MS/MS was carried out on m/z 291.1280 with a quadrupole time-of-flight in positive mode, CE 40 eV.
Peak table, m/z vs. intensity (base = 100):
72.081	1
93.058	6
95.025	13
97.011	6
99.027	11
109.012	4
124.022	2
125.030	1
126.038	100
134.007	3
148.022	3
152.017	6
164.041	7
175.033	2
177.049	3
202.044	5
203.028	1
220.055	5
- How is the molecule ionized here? [M+H]+
- Elemental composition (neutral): C14H18N4OS
- Give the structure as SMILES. O=C(NCC(c1cccs1)N1CCCC1)c1ncc[nH]1
